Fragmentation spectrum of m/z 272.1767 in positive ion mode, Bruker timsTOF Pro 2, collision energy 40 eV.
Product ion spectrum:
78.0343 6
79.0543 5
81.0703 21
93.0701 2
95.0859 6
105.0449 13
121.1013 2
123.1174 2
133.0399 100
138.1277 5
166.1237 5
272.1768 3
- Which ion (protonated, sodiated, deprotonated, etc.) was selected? [M+H]+
- What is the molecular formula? C16H21N3O
- Candidate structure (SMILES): Cn1cc(C#N)cc1C(=O)N1CCC2(CCCCC2)C1
